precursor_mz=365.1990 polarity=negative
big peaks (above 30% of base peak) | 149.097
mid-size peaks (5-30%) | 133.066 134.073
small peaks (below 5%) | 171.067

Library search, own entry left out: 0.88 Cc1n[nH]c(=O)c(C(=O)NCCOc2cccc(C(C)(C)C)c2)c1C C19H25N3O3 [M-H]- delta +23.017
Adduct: [M-H]-
Identify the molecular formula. C21H26N4O2
Interpreted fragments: 149.097 C10H13O-, 134.073 C7H8N3-, 133.066 C9H9O-
2D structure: Cc1cc2ncc(C(=O)NCCOc3ccc(C(C)(C)C)cc3)c(C)n2n1
Q: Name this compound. N-[2-(4-tert-butylphenoxy)ethyl]-2,7-dimethylpyrazolo[1,5-a]pyrimidine-6-carboxamide
Instrument: Bruker timsTOF Pro 2
Energy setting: 60 eV
CCS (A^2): 205.6
